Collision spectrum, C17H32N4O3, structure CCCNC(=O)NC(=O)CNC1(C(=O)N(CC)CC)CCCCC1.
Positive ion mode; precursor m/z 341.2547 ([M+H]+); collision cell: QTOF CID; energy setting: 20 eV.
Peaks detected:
BEGIN PEAKS
155.1189   4% (C8H15N2O+)
181.0978   100% (C9H13N2O2+)
240.1709   68% (C12H22N3O2+)
282.1809   8% (C14H24N3O3+)
END PEAKS
